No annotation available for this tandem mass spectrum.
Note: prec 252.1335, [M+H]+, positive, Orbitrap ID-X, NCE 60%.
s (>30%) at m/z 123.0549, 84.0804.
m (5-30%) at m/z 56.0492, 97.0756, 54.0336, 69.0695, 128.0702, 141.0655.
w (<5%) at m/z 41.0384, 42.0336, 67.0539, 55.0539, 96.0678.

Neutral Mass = 251.1270
Formula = C12H17N3O3
Groups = carboxylic acid; amide; piperidine; pyrazole
Smiles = O=C(c1cc(C)nn1C)N1CCCCC1C(=O)O
